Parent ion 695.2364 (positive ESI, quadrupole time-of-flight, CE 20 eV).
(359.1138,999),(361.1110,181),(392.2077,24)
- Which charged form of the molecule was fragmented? [2M+Na]+
- Formula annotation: C17H21ClN2O3
